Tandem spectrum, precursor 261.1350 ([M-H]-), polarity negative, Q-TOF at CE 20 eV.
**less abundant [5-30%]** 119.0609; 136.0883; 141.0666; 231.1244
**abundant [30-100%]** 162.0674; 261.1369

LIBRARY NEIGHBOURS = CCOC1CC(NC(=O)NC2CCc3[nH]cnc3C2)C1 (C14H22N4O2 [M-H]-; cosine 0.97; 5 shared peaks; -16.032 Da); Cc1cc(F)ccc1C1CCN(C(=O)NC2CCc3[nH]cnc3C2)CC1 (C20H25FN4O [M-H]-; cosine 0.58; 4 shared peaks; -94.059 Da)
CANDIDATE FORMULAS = C13H26OS2 (-0.9 ppm), C8H18F4N4O (+2.3 ppm), C13H18N4O2 (-2.7 ppm), C11H17F3N4 (+6.7 ppm), C11H23N2O3P (-9.0 ppm); 11 CHNOPSFCl formulas within 10 ppm
FORMULA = C13H18N4O2
FRAGMENTS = 162.0674 C8H8N3O-; 141.0666 C6H9N2O2-; 119.0609 C7H7N2-
SMILES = O=C(NC1CCc2[nH]cnc2C1)NC1C2COCC21
